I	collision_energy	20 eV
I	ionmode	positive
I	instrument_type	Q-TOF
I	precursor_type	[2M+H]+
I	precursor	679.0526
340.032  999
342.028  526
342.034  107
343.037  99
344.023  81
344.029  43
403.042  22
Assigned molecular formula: C13H13Cl2F2NO3. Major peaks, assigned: 340.032 C13H14Cl2F2NO3+.
